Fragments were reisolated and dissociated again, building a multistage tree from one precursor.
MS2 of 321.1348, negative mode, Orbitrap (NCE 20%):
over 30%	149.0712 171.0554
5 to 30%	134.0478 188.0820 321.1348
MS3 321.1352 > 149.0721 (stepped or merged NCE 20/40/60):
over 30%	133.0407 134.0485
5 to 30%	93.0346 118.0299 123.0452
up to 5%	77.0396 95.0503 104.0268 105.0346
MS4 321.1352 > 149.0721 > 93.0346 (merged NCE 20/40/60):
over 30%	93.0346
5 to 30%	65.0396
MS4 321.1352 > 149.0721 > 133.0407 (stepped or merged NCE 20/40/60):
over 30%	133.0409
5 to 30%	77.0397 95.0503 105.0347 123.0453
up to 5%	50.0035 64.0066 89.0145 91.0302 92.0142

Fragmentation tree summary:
C18H17N4O2- -(C10H8N2O)-> C8H9N2O- -(C2H4N2)-> C6H5O-
C18H17N4O2- -(C10H8N2O)-> C8H9N2O- -(CH4)-> C7H5N2O-
Q: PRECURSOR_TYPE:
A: [M-H]-
Q: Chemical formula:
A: C18H18N4O2
Q: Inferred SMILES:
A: COc1ccc(C=NNC(=O)CCc2nc3ccccc3[nH]2)cc1
